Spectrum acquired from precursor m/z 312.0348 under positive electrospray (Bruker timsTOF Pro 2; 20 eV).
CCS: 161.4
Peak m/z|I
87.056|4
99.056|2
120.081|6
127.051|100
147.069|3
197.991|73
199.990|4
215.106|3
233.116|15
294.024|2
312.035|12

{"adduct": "[M+H]+", "formula": "C12H14BrN3O2", "neutral_losses": "Br (a bromine radical) to 233.116", "smiles": "Cc1ccc(Br)c(NCC(=O)N2CCNC2=O)c1"}
